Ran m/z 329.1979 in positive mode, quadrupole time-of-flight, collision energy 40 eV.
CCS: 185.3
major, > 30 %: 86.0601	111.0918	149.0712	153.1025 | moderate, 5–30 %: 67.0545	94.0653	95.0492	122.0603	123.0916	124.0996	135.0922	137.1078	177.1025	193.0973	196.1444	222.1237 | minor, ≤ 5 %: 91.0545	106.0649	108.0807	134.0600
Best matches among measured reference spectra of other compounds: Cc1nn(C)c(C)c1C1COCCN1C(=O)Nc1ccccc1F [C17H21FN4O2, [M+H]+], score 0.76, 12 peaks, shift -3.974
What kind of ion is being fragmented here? [M+H]+
Formula: C18H24N4O2
Which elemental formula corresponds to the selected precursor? C18H25N4O2+
Groups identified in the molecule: urea, benzene ring, morpholine, pyrazole
Assigned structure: Cc1cccc(NC(=O)N2CCOCC2c2c(C)nn(C)c2C)c1
State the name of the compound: N-(3-methylphenyl)-3-(1,3,5-trimethyl-1H-pyrazol-4-yl)morpholine-4-carboxamide
